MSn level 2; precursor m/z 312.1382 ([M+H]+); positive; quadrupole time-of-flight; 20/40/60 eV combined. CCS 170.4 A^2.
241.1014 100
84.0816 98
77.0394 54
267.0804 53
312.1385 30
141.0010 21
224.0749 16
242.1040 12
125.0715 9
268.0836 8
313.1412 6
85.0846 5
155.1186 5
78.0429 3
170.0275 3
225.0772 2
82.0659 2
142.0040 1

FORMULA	C14H21N3O3S
FRAGMENTS	267.0804 C12H15N2O3S+, 241.1014 C11H17N2O2S+, 224.0749 C11H14NO2S+, 155.1186 C8H15N2O+, 141.0010 C6H5O2S+, 125.0715 C6H9N2O+, 84.0816 C5H10N+, 77.0394 C6H5+
DIAGNOSTIC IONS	84.0816 = tetrahydropyridinium (piperidine type), 77.0394 = phenyl
RDBE	6
SMILES	CCNC(=O)N1CCCC(NS(=O)(=O)c2ccccc2)C1
